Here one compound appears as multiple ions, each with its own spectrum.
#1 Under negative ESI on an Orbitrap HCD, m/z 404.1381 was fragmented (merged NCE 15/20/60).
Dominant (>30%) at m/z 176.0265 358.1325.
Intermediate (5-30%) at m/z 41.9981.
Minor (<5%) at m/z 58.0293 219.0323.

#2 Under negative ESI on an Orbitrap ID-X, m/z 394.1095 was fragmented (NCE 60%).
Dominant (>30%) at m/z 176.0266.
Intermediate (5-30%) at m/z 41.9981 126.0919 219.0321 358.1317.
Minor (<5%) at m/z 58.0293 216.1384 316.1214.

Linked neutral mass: 359.1399 from 404.1381 as [M+HCOO]-; 359.1401 from 394.1095 as [M+Cl]-
formula: C19H22ClN3O2
fragments: from the [M+HCOO]- precursor, 358.1325 C19H21ClN3O2-; 219.0323 C11H8ClN2O-; 176.0265 C10H7ClN-; 41.9981 CNO-
smiles: CC(=O)NC1CCC(NC(=O)c2cc(-c3ccc(Cl)cc3)c[nH]2)CC1
name: 4-(4-chlorophenyl)-N-(4-acetamidocyclohexyl)-1H-pyrrole-2-carboxamide
